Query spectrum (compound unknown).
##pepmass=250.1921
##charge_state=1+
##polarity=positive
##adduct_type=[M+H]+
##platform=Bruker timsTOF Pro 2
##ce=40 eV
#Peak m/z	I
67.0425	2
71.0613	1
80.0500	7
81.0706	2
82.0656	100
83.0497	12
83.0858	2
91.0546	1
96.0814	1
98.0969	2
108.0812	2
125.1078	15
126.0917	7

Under [M+H]+, neutral M equals 250.1921 - 1.0073 = 249.1848 Da.
Got 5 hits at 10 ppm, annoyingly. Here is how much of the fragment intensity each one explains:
C11H24FN3O2 -1.7 ppm, 8%
C14H23N3O +2.9 ppm, 100%
C12H28NO2P -3.8 ppm, 3%
C13H28ClNO -4.5 ppm, 0%
C7H20FN9 +9.0 ppm, 94%
The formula C14H23N3O best accounts for the observed fragments, at +2.9 ppm and RDBE 5.
Peak-by-peak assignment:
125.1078 C7H13N2+, loss of C7H11NO
82.0656 C5H8N+, loss of C9H16N2O
Fragment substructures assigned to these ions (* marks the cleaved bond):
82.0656 *C1CCNCC1
Identified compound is 4-[(3-cyclohexyl-1,2,4-oxadiazol-5-yl)methyl]piperidine; C14H23N3O; C1CCC(c2noc(CC3CCNCC3)n2)CC1
